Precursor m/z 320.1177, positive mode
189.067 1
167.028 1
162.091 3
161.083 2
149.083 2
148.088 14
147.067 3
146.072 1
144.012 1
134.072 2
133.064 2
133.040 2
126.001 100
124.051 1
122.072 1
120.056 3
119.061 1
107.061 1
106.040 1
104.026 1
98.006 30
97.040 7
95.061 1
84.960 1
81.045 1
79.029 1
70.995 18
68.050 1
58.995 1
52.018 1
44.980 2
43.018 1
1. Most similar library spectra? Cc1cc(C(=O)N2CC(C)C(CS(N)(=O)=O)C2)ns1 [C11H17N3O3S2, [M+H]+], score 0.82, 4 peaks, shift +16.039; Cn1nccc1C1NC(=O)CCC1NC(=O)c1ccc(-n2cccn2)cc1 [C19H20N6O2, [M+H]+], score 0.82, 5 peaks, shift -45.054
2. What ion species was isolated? [M+H]+
3. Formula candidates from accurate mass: C14H17N5O2S (+0.4 ppm), C9H20F2N3O5P (-1.4 ppm), C9H21NO11 (-3.2 ppm), C7H20ClFN7O2P (+4.9 ppm); 28 CHNOPSFCl formulas within 5 ppm
4. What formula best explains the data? C14H17N5O2S
5. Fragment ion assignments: 148.088 C8H10N3+; 147.067 C7H7N4+; 126.001 C5H4NOS+; 120.056 C6H6N3+; 98.006 C4H4NS+
6. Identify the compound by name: 2-{4-[4-(methoxymethyl)-1,3-thiazole-5-carbonyl]piperazin-1-yl}pyrazine
7. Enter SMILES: COCc1ncsc1C(=O)N1CCN(c2cnccn2)CC1
8. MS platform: Orbitrap ID-X
9. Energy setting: NCE 60%
